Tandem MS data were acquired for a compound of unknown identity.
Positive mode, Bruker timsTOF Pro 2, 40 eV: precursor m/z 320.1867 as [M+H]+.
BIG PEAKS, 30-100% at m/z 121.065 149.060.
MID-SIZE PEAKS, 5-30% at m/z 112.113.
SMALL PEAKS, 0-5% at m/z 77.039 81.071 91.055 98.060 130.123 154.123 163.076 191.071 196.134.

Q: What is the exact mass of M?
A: 319.1784
Q: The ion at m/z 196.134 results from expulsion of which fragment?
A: C7H8O2
Q: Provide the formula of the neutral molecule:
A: C18H25NO4
Q: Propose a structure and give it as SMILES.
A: C(C(=O)N(C)CC1CCCC1O)C1COc2cc(OC)ccc21
